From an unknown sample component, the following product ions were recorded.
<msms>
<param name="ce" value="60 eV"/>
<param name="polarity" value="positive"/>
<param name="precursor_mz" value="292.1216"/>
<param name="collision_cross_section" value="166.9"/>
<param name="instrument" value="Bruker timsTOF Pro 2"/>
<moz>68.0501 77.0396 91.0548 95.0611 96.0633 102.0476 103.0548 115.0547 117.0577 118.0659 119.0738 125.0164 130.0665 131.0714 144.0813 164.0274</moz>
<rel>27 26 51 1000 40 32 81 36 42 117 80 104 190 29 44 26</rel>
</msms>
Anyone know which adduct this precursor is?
[M+H]+
Chemical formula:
C15H18ClN3O
Enter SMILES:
Cc1c[nH]nc1CN1CCOC(c2ccccc2Cl)C1
